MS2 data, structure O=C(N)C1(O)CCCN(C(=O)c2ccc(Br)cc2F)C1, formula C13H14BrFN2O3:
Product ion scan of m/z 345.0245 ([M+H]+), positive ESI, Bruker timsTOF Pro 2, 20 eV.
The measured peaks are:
127.0872 130
200.9350 442
284.0094 24
300.0034 999
327.0151 54
345.0246 846
